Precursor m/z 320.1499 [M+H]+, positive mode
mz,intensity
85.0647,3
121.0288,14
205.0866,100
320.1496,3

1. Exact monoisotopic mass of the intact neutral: 319.1420
2. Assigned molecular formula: C17H21NO5
3. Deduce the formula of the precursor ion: C17H22NO5+
4. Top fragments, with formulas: 205.0866 C12H13O3+; 121.0288 C7H5O2+; 85.0647 C5H9O+
5. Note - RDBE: 8
6. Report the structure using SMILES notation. O=C(O)C1CCCN1C(=O)c1ccc(OCC2CCCO2)cc1
7. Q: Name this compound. (2R)-1-{4-[(oxolan-2-yl)methoxy]benzoyl}pyrrolidine-2-carboxylic acid
8. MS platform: Bruker timsTOF Pro 2
9. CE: 20 eV
10. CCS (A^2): 179.4
